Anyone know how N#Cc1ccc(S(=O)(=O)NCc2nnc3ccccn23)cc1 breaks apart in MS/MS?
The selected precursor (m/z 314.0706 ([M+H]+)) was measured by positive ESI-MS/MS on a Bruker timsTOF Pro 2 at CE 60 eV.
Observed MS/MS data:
# +++ (over 30%)
102.035 [C7H4N+] 120.057 [C6H6N3+] 78.034 93.045 147.067 [C7H7N4+] 94.053
# ++ (5 to 30%)
119.049 132.057 [C7H6N3+] 67.042 92.038 130.041 [C7H4N3+] 66.034
Ion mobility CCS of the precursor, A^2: 174.1
